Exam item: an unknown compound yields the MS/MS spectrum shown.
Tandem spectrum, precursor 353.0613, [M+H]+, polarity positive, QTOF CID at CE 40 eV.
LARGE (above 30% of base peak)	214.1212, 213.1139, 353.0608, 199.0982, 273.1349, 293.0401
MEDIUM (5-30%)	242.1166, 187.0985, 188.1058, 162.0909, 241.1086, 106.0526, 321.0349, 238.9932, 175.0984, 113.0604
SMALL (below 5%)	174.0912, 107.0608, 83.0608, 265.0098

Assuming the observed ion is [M+H]+, M is 353.0613 - 1.0073 = 352.0540 Da.
Elemental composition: C14H17BrN4O2, +1.5 ppm, RDBE 8.
Main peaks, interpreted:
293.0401 C12H14BrN4+, loss of C2H4O2
273.1349 C14H17N4O2+, loss of hydrogen bromide (BrH)
242.1166 C13H14N4O+, loss of CH4BrO
213.1139 C12H13N4+, loss of C2H5BrO2
199.0982 C11H11N4+, loss of C3H7BrO2
Suggested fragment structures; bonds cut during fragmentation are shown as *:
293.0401 *C1CCc2nnc(-c3cc(Br)cn3C)n2CC1
273.1349 *c1cc(-c2nnc3n2CCC(C(=O)OC)CC3)n(C)c1
242.1166 *C(=O)C1CCc2nnc(-c3cc(*)cn3C)n2CC1
213.1139 *c1cc(-c2nnc3n2CCC(*)CC3)n(C)c1
The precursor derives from methyl 3-(4-bromo-1-methyl-1H-pyrrol-2-yl)-5H,6H,7H,8H,9H-[1,2,4]triazolo[4,3-a]azepine-7-carboxylate (C14H17BrN4O2), SMILES COC(=O)C1CCc2nnc(-c3cc(Br)cn3C)n2CC1.
